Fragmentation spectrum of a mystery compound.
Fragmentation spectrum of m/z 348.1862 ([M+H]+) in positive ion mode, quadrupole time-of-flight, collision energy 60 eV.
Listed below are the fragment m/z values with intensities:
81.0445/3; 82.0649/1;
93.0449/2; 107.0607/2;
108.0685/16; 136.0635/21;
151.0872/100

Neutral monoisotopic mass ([M+H]+): 348.1862 - 1.0073 = 347.1789 Da
34 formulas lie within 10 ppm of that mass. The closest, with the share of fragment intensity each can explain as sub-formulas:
C12H20F3N9 -1.3 ppm, 100%
C17H25N5OS +2.7 ppm, 100%
C13H25N5O6 -4.5 ppm, 100%
Tie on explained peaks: C17H25N5OS vs C12H20F3N9. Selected C17H25N5OS at +2.7 ppm, RDBE 8.
Reading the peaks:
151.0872 C8H11N2O+, loss of C9H15N3S
108.0685 C6H8N2+, loss of C11H18N3OS
81.0445 C4H5N2+, loss of C13H21N3OS
Observed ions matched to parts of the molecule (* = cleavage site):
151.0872 *C(=O)c1cc(C(C)C)n(C)n1
81.0445 *c1cc(*)n(C)n1
All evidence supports C17H25N5OS with the connectivity CC(C)c1cc(C(=O)Nc2nnc(CC3CCCCC3)s2)nn1C.
